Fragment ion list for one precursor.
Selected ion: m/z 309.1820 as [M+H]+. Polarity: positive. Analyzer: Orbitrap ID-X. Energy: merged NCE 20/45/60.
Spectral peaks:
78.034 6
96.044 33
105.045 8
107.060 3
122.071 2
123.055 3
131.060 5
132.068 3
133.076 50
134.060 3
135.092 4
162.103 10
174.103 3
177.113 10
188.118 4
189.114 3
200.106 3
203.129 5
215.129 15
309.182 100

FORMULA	C17H20N6
SMILES	Cc1cc(N(C)C2CN(c3ccccn3)C2)n2nc(C)cc2n1
